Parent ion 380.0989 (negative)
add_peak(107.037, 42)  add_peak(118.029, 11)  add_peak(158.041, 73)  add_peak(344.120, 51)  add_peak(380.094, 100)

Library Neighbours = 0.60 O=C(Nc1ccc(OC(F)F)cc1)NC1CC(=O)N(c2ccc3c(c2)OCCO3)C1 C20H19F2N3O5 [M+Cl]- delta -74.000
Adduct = [M+Cl]-
Formula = C18H17F2N3O2
Smiles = CCn1cc(NC(=O)Nc2ccc(OC(F)F)cc2)c2ccccc21
Instrument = Orbitrap ID-X
Collision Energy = merged NCE 15/20/60
